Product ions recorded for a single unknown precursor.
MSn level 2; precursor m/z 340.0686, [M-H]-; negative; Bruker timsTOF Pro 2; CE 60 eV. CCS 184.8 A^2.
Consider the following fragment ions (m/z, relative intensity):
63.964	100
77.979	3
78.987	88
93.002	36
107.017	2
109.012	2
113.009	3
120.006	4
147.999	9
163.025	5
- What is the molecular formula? C15H19NO4S2
- Substructure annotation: amide, furan, thiophene
- Assigned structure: CCS(=O)(=O)CC(C)NC(=O)c1ccc(-c2ccc(C)o2)s1
